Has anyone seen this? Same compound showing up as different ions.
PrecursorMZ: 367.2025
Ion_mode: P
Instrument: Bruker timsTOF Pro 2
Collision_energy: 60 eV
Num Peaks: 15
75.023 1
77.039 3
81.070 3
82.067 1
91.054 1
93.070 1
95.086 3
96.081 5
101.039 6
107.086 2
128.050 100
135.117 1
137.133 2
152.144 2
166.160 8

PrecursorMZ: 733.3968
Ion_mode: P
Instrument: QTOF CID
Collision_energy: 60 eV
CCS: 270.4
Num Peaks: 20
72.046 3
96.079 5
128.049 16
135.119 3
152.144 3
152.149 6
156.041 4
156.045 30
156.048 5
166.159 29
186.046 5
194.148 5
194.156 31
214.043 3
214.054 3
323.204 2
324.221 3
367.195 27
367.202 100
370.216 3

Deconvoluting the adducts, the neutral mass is 366.1952 from 367.2025 as [M+H]+, 366.1948 from 733.3968 as [2M+H]+.
Q: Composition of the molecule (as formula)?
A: C22H26N2O3
Q: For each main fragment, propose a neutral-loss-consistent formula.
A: from the [2M+H]+ precursor, 367.202 C22H27N2O3+, 194.156 C12H20NO+, 166.159 C11H20N+, 156.045 C10H6NO+, 128.049 C9H6N+
Q: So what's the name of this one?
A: 2-oxo-2-{1,3,3-trimethyl-6-azabicyclo[3.2.1]octan-6-yl}ethyl quinoline-2-carboxylate
Q: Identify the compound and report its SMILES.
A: c1(C(=O)OCC(=O)N2CC3(C)CC2CC(C)(C)C3)ccc2ccccc2n1
